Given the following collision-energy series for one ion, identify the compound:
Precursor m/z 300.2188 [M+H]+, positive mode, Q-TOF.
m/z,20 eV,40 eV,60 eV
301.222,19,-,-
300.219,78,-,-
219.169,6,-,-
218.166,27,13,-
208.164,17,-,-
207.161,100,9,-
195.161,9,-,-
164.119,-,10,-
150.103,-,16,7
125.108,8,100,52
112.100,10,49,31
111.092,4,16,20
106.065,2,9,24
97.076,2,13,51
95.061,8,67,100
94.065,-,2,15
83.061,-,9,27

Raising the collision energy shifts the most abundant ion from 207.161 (C11H19N4+) to 95.061 (C5H7N2+).
1. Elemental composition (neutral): C17H25N5
2. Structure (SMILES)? CC1CN(CCc2ccccn2)CCN1Cc1nccn1C
